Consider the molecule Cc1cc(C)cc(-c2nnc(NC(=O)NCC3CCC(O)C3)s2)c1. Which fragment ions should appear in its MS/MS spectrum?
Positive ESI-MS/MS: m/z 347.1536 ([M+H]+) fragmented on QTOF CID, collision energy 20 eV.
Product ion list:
347.155:46[C17H23N4O2S+] 232.055:75[C11H10N3OS+] 206.076:100[C10H12N3S+] 116.107:44[C6H14NO+] 98.097:3[C6H12N+] 81.070:2[C6H9+]
